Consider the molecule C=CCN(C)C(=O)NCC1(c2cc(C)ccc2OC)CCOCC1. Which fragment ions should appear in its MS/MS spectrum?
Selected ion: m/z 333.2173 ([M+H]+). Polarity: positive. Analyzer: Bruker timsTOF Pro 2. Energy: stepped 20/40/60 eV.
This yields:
72.081:66 98.061:72 105.071:29 115.087:62 123.081:21 135.081:27 149.060:29 173.096:24 201.128:34 211.145:39 333.217:100
